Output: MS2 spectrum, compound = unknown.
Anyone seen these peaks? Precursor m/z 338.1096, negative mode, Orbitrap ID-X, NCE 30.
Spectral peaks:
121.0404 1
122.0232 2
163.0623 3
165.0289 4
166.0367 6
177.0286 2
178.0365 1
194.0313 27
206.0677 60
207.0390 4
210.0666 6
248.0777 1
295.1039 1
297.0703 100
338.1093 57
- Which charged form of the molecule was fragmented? [M-H]-
- Computed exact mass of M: 339.1179
- Best-matching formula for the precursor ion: C13H16N5O6-
- Main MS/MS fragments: 297.0703 C10H11N5O6-; 194.0313 C6H4N5O3-; 166.0367 C5H4N5O2-; 165.0289 C5H3N5O2-
- Formula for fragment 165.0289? C5H3N5O2-
- Which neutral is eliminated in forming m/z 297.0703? C3H5
- Give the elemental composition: C13H17N5O6
- Unsaturation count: 8
- Into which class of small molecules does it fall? Purine nucleosides
- What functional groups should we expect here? alcohol; imidazole; pyrimidine
- Best-matching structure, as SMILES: C1(O)C(CO)OC(n2c(=O)n(CC=C)c3c(=O)nc(N)[nH]c32)C1O
